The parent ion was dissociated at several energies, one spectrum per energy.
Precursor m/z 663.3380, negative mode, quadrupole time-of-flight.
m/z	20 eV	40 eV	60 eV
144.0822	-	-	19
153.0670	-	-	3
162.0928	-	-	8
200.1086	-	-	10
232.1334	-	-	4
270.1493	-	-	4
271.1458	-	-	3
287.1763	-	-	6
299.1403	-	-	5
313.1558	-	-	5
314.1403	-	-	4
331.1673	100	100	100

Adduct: [2M-H]-
Fragments: 331.1673 C18H23N2O4-, 200.1086 C13H14NO-, 144.0822 C10H10N-
Formula: C18H24N2O4
Smiles: COc1ccccc1C1(CNC(=O)C2CCC(C(=O)O)NC2)CC1
